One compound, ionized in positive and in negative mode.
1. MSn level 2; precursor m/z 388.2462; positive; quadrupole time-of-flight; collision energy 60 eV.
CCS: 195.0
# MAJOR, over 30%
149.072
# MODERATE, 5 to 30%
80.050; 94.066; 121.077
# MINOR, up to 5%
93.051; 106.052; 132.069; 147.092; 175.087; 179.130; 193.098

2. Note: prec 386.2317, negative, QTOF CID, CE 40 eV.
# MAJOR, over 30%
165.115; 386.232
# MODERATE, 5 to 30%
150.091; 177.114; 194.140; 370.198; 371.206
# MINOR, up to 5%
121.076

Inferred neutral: 387.2389 from 388.2462 as [M+H]+, 387.2390 from 386.2317 as [M-H]-
Provide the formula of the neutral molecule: C19H29N7O2. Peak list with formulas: from the [M-H]- precursor, 371.206 C18H25N7O2-; 370.198 C18H24N7O2-; 194.140 C9H16N5-; 165.115 C8H13N4-; 150.091 C9H12NO-. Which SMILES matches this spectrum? CC1Cc2c(nn(C)c2C(=O)N2CCC(c3nc(N(C)C)n[nH]3)CC2)C(C)O1.
